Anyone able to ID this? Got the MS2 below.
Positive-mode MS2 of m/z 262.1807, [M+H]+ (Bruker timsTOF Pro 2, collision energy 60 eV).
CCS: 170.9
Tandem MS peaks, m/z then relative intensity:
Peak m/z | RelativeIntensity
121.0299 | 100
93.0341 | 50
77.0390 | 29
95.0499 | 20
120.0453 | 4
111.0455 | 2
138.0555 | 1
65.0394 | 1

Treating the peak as [M+H]+ leaves a neutral of 262.1807 - 1.0073 = 261.1734 Da.
The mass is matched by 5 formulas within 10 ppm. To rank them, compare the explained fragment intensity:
C16H23NO2 +2.1 ppm, 100%
C13H24FNO3 -2.3 ppm, 86%
C9H23N7S -0.5 ppm, 85%
C11H24ClN5 +5.4 ppm, 27%
C9H20FN7O +8.0 ppm, 10%
Chosen: C16H23NO2. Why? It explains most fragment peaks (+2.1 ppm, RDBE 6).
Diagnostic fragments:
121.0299 C7H5O2+, loss of C9H19N
120.0453 C7H6NO+, loss of C9H18O
95.0499 C6H7O+, loss of C10H17NO
93.0341 C6H5O+, loss of C10H19NO
77.0390 C6H5+, loss of C10H19NO2; phenyl
Result: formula C16H23NO2, SMILES CC(C)Oc1ccc(C(=O)NC2CCCCC2)cc1
